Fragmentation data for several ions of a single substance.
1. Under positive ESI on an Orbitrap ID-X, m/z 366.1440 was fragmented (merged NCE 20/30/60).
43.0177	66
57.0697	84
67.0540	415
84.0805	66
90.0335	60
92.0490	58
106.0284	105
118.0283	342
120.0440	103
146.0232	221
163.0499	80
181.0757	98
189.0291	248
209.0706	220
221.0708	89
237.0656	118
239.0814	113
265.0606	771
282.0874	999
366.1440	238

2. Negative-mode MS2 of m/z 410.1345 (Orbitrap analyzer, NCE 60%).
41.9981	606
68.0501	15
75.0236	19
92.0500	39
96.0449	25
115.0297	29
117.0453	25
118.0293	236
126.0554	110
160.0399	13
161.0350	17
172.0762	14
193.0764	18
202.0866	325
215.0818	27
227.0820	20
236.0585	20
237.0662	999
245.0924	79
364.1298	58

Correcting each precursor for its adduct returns 365.1367 from 366.1440 as [M+H]+, 365.1363 from 410.1345 as [M+HCOO]-.
Formula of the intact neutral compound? C20H19N3O4
Can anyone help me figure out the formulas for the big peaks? from the [M+H]+ precursor, 282.0874 C15H12N3O3+, 265.0606 C15H9N2O3+, 189.0291 C9H5N2O3+, 146.0232 C8H4NO2+, 67.0540 C5H7+
Structural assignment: O=C(NC(CO)C1CC1)c1ccc2c(=O)n(-c3ccccc3)c(=O)[nH]c2c1
